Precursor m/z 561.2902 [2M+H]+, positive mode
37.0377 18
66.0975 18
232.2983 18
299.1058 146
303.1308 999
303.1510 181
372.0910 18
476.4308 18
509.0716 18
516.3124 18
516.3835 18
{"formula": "C14H20N2O4", "instrument": "Bruker timsTOF Pro 2", "collision_energy": "20 eV", "ccs": "232.4"}
